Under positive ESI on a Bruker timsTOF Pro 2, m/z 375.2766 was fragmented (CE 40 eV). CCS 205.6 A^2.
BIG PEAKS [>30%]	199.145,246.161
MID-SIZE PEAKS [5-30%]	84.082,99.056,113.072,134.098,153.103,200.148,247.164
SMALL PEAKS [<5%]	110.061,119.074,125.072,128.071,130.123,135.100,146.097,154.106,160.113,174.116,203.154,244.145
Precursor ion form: [M+H]+
Give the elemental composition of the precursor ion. C21H35N4O2+
Composition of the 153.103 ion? C8H13N2O+
Are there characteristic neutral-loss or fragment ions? 84.082 = tetrahydropyridinium (piperidine type)
Give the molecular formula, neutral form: C21H34N4O2
What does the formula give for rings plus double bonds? 7
Identify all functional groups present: tertiary amine, aniline nitrogen, urea, benzene ring, piperidine, piperazine
Structure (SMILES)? CCOC1CCN(C(=O)NCCN2CCN(c3cccc(C)c3)CC2)CC1
Exam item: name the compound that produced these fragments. 4-ethoxy-N-{2-[4-(3-methylphenyl)piperazin-1-yl]ethyl}piperidine-1-carboxamide
